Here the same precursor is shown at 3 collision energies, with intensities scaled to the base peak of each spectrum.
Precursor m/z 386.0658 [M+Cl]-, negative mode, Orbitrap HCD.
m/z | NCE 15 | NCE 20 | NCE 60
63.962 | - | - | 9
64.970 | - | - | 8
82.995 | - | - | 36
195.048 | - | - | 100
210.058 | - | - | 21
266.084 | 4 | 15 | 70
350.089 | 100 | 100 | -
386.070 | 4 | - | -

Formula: C17H21NO3S2
Smiles: CC(O)(CNS(=O)(=O)c1ccc2c(c1)CCCC2)c1cccs1
